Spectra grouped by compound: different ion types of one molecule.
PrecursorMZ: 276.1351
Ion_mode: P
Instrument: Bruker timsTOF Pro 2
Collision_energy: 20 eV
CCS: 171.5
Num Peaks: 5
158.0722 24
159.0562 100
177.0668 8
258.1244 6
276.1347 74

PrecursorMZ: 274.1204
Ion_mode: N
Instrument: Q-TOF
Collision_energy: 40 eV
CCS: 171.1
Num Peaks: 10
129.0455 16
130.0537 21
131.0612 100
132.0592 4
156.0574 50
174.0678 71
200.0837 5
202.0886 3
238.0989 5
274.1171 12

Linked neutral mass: 275.1278 from 276.1351 as [M+H]+; 275.1277 from 274.1204 as [M-H]-
Question: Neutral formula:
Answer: C14H17N3O3
Question: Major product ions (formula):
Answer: from the [M+H]+ precursor, 258.1244 C14H16N3O2+, 159.0562 C9H7N2O+, 158.0722 C9H8N3+
Question: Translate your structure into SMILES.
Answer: c12nc(C)[nH]c1cccc2C(=O)NC1CC(O)C(O)C1
